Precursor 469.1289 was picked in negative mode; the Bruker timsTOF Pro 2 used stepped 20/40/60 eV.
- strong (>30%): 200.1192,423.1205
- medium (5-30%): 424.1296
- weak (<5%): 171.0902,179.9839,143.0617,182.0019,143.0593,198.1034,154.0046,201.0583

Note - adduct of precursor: [M+HCOO]-. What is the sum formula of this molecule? C22H21ClN4O3. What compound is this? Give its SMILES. O=C(CN1C(=O)COc2ccc(Cl)cc21)N1CCC(c2nc3ccccc3[nH]2)CC1.
